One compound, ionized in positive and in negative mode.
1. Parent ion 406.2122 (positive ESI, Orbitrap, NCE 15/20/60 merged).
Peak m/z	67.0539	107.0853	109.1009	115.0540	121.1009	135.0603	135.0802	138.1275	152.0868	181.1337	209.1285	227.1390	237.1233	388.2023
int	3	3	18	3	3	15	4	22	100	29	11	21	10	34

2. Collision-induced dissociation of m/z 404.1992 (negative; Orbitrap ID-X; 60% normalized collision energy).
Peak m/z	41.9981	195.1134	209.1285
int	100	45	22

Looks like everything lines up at 405.2049 from 406.2122 as [M+H]+; 405.2065 from 404.1992 as [M-H]- neutral.
Top-ranked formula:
C21H28FN3O4
Major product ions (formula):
from the [M+H]+ precursor, 388.2023 C21H27FN3O3+, 181.1337 C10H17N2O+, 152.0868 C9H11FN+, 138.1275 C9H16N+, 109.1009 C8H13+
SMILES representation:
CC1CC(C)CC2(C1)NC(=O)N(CC(=O)NC(C)C(O)c1ccc(F)cc1)C2=O
